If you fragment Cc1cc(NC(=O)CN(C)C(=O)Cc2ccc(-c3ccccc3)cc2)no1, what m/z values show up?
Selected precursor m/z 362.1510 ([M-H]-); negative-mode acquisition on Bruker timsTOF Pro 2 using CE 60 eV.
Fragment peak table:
248.0723:20 [C16H10NO2-]  193.0654:193 [C14H9O-]  153.0537:97  126.0682:21 [C5H8N3O-]  112.0519:999  97.0404:632 [C4H5N2O-]  96.0323:129 [C4H4N2O-]  82.0285:24 [C4H4NO-]
